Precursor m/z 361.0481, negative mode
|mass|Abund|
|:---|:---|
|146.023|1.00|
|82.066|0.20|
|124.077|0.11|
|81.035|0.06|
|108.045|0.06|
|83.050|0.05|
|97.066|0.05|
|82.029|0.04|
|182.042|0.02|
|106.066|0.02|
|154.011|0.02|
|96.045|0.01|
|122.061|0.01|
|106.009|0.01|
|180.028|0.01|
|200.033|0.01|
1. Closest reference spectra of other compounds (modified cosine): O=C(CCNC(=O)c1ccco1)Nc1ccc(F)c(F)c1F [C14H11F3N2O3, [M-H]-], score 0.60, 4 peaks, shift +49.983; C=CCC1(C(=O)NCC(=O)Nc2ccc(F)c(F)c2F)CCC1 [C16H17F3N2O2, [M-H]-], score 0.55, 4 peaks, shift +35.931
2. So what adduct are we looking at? [M-H]-
3. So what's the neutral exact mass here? 362.0548
4. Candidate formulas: C14H13F3N2O4S (+1.6 ppm), C16H14ClF3O4 (+5.8 ppm), C22H12F2OS (-6.4 ppm), C15H4F2N10 (-9.6 ppm), C10H15F4N4O2PS (-9.9 ppm); 159 CHNOPSFCl formulas within 10 ppm
5. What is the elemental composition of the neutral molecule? C14H13F3N2O4S
6. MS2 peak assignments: 146.023 C6H3F3N-; 82.029 C4H4NO-; 81.035 C5H5O-
7. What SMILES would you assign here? Cc1cc(CS(=O)(=O)C(C)C(=O)Nc2ccc(F)c(F)c2F)no1
8. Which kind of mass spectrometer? Bruker timsTOF Pro 2
9. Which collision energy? 40 eV
10. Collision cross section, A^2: 173.6
